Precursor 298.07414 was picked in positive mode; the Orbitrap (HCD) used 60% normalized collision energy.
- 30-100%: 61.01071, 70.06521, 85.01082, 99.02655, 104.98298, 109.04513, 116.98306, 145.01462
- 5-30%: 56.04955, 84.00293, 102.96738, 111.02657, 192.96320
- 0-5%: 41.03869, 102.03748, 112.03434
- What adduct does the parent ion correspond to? [M+H-H2O]+
- Molecule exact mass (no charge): 315.0763
- Which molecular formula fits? C14H18FNO2S2
- What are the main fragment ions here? 116.98306 C4H5S2+; 111.02657 C6H7S+; 109.04513 C7H6F+; 104.98298 C3H5S2+; 99.02655 C5H7S+; 85.01082 C4H5S+; 70.06521 C4H8N+; 61.01071 C2H5S+
- Do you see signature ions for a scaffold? 109.04513 = fluorobenzyl
- Groups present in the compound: amide, alcohol, thioether, benzene ring, aryl fluoride
- In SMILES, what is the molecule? O=C(Cc1ccc(F)cc1)NCC1(O)CSCCSC1
